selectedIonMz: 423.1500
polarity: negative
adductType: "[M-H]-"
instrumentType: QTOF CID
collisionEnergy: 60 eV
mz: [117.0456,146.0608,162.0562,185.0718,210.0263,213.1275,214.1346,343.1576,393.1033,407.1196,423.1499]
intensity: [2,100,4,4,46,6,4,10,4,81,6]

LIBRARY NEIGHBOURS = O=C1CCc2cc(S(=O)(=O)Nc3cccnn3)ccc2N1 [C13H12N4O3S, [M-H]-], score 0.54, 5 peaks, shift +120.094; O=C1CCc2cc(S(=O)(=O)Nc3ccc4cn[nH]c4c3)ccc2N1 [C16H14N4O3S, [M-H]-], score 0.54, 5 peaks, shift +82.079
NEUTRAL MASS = 424.1569
FORMULA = C22H24N4O3S
RDBE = 13
SMILES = c1ccccc1-n1nc(C(C)(C)C)cc1NS(=O)(=O)c1ccc2c(c1)CCC(=O)N2
